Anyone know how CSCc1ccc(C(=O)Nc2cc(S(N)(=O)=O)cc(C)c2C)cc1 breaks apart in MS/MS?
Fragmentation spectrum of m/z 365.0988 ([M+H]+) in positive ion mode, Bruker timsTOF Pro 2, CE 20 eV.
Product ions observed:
mz <- c(119.0495, 146.0601, 147.0923, 161.0711, 165.0372, 192.0485, 225.0341, 235.1236, 237.1139, 238.1236, 253.1335, 256.1152, 266.1002, 284.1110, 285.0825, 302.0853, 317.0959, 318.0624, 348.0728, 365.0990)
intensity <- c(71, 7, 8, 16, 6, 33, 6, 7, 7, 44, 19, 16, 10, 18, 100, 29, 77, 16, 37, 33)
label <- c("C8H7O+", "C9H8NO+", NA, NA, "C9H9OS+", NA, NA, NA, "C16H15NO+", "C16H16NO+", NA, "C16H18NS+", "C17H16NS+", "C17H18NOS+", "C16H15NO2S+", "C16H16NO3S+", "C16H17N2O3S+", "C16H16NO2S2+", "C17H18NO3S2+", "C17H21N2O3S2+")
Ion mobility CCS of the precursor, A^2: 196.3
